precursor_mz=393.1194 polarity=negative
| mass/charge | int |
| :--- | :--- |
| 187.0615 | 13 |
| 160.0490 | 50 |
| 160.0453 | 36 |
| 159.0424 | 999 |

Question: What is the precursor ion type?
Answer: [M+HCOO]-
Question: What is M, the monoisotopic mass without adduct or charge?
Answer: 348.1198
Question: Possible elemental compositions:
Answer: C17H18F2N4S (-2.4 ppm), C17H15F3N4O (+4.0 ppm), C9H25N4O6PS (-5.9 ppm), C15H25Cl2F3O (-6.5 ppm); 89 CHNOPSFCl formulas within 10 ppm
Question: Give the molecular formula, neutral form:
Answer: C17H15F3N4O
Question: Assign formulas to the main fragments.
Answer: 159.0424 C8H6F3-
Question: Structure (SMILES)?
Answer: O=C(Cc1cccc(C(F)(F)F)c1)NCCc1nnc2ccccn12
Question: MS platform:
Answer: Bruker timsTOF Pro 2
Question: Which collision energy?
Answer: 40 eV
Question: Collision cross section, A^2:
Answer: 186.7
